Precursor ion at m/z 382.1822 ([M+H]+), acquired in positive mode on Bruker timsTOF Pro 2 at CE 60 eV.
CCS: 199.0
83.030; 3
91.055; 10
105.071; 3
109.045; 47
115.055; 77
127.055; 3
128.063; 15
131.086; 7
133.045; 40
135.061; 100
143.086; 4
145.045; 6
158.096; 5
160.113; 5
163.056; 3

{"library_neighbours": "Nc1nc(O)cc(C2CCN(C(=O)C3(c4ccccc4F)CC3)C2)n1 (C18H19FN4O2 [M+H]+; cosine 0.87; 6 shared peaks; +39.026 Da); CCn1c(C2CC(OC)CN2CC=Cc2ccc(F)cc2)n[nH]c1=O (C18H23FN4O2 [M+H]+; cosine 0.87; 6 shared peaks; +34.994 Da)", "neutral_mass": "381.1740", "candidate_formulas": "C14H26F2N5O3P (+2.1 ppm), C23H24FNO3 (+2.4 ppm), C19H23N7S (+3.6 ppm), C16H29F2N3OS2 (+7.6 ppm); 66 CHNOPSFCl formulas within 10 ppm", "formula": "C23H24FNO3", "diagnostic_ions": "109.045 = fluorobenzyl, 91.055 = benzyl/tropylium", "smiles": "COC(=O)C1(c2ccccc2)CCN(C(=O)CC=Cc2ccc(F)cc2)CC1"}
